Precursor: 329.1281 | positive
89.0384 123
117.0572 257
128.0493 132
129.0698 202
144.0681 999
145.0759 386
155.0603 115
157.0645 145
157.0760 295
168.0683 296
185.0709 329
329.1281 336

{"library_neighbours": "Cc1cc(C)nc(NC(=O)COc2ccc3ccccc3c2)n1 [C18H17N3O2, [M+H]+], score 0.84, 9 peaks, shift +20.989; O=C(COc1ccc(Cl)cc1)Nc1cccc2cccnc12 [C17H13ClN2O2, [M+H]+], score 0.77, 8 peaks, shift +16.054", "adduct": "[M+H]+", "formula": "C21H16N2O2", "smiles": "O=C(COc1cccc2ccccc12)Nc1cccc2cccnc12", "instrument": "Orbitrap ID-X, MSn scans merged into one pseudo-MS2", "collision_energy": "merged NCE 20/30/40/60"}
